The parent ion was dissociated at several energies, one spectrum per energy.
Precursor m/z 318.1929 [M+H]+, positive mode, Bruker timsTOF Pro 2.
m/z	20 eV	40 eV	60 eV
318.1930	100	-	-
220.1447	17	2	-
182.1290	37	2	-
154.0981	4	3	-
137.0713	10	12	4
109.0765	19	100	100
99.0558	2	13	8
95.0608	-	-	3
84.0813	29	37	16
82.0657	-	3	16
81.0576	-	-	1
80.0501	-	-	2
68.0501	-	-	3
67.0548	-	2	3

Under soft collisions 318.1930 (C16H24N5O2+) leads; under hard collisions 109.0765 (C6H9N2+) leads.
Top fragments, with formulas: 220.1447 C12H18N3O+; 182.1290 C9H16N3O+; 137.0713 C7H9N2O+; 109.0765 C6H9N2+; 99.0558 C4H7N2O+; 84.0813 C5H10N+; 82.0657 C5H8N+
Empirical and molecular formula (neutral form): C16H23N5O2
Structure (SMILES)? n1(C)ncc(CC(=O)NC2CCCC2Oc2cnn(C)c2)c1C
